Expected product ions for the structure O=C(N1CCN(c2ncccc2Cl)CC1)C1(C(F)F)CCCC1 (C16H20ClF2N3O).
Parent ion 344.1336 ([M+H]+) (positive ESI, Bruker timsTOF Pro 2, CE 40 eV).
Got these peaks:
> mz 77.0392 abund 7
> mz 79.0549 abund 16
> mz 99.0609 abund 100
> mz 119.0670 abund 8
> mz 155.0376 abund 4
> mz 190.1049 abund 6
> mz 196.0638 abund 4
Ion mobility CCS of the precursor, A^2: 164.9
